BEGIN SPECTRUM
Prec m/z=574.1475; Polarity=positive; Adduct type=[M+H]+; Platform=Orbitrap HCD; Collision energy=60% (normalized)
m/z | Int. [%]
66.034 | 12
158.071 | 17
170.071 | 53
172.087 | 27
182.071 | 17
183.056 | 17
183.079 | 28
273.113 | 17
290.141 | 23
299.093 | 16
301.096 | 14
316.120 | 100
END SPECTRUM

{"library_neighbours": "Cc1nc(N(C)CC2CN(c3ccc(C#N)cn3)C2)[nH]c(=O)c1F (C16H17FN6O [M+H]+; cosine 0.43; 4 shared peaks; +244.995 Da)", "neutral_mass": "573.1406", "formula": "C25H22F3N7O4S", "fragments": "299.093 C18H11N4O+; 273.113 C17H13N4+; 182.071 C11H8N3+; 172.087 C10H10N3+; 170.071 C10H8N3+", "class": "Amines", "groups": "aniline nitrogen; sulfonamide; urea; benzene ring; pyrimidine; trifluoromethyl", "smiles": "N(C(=O)Nc1ccc(OC(F)(F)F)cc1)c1ccc(N(C)c2ccnc(Nc3cccc(S(N)(=O)=O)c3)n2)cc1"}
